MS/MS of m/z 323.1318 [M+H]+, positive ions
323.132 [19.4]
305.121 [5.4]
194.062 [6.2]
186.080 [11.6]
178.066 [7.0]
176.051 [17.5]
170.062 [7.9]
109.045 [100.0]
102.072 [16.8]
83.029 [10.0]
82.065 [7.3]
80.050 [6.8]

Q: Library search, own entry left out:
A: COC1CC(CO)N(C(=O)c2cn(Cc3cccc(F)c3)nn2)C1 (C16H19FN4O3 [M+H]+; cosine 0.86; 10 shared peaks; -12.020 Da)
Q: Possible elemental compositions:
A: C15H16F2N4O2 (+1.2 ppm), C10H19F5N4S (-1.7 ppm), C11H22ClF3N2O3 (-8.0 ppm); 53 CHNOPSFCl formulas within 10 ppm
Q: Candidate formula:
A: C15H16F2N4O2
Q: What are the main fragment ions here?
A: 109.045 C7H6F+, 102.072 C5H9FN+, 83.029 C5H4F+
Q: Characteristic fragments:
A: 109.045 = fluorobenzyl
Q: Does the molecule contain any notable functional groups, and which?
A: amide, alcohol, benzene ring, pyrrolidine, aryl fluoride
Q: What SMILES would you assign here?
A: c1(C(=O)N2CC(F)CC2CO)cn(Cc2cccc(F)c2)nn1
Q: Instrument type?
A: Bruker timsTOF Pro 2
Q: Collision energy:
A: stepped 20/40/60 eV
Q: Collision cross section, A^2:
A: 175.7
